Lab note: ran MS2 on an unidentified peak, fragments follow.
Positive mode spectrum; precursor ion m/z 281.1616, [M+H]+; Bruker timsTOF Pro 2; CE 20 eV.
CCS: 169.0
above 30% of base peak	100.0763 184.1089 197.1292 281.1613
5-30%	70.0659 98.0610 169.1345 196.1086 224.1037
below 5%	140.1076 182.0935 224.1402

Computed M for [M+H]+: 281.1616 - 1.0073 = 280.1543
12 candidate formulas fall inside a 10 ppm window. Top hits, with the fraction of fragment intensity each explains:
C13H20N4O3 +2.8 ppm, 100%
C11H25N2O4P -3.1 ppm, 84%
C8H21ClN8O +5.8 ppm, 100%
Parsimony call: C13H20N4O3 (+2.8 ppm, RDBE 6) beats C8H21ClN8O, which covers the fragments equally but needs more heteroatom kinds.
How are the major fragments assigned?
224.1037 C10H14N3O3+, loss of C3H7N
197.1292 C10H17N2O2+, loss of C3H4N2O
196.1086 C9H14N3O2+, loss of C4H7NO
184.1089 C8H14N3O2+, loss of C5H7NO
182.0935 C8H12N3O2+, loss of C5H9NO
169.1345 C9H17N2O+, loss of C4H4N2O2
100.0763 C5H10NO+, loss of C8H11N3O2
98.0610 C5H8NO+, loss of C8H13N3O2
70.0659 C4H8N+, loss of C9H13N3O3; pyrrolinium (proline/pyrrolidine immonium)
Solution: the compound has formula C13H20N4O3 and SMILES COC1CC(c2nc(C)no2)N(C(=O)CNC2CC2)C1.
Other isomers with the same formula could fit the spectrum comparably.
